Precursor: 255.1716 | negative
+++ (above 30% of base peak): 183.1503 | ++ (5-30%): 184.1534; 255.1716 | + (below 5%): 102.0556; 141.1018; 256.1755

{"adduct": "[M-H]-", "formula": "C13H24N2O3", "fragments": "183.1503 C10H19N2O-; 102.0556 C4H8NO2-", "smiles": "CCCN1CCCCC1C(=O)N(C)CCC(=O)O", "instrument": "Bruker timsTOF Pro 2", "collision_energy": "20/40/60 eV combined", "ccs": "166.6"}
